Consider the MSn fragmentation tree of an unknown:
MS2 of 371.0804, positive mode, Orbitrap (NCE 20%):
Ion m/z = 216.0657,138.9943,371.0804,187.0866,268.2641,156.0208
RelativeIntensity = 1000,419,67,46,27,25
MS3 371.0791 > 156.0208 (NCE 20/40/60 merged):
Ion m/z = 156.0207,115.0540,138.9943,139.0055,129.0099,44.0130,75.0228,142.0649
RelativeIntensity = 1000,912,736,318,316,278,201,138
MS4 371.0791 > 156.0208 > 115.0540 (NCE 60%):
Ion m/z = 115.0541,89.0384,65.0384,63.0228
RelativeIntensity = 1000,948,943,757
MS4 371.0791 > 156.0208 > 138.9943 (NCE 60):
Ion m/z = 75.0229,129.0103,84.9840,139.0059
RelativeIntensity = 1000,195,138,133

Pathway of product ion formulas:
C19H16ClN2O4+ -(C12H9NO3)-> C7H7ClNO+ -(H3N)-> C7H4ClO+
{"adduct": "[M+H]+", "formula": "C19H15ClN2O4", "class": "Benzenoids > Benzene and substituted derivatives > Benzoic acids and derivatives", "smiles": "O=c1cc(CC(NC(=O)c2ccc(Cl)cc2)C(=O)O)c2ccccc2[nH]1", "name": "rebamipide"}
